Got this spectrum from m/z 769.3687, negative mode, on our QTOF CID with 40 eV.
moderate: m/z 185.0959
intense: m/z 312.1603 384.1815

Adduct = [2M-H]-
Formula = C22H27NO5
Precursor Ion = C44H53N2O10-
Fragments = 384.1815 C22H26NO5-; 312.1603 C19H22NO3-; 185.0959 C13H13O-
Smiles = CC(C)c1cccc(-c2ccc(C(=O)N(CCC(=O)O)C3CCOCC3)o2)c1
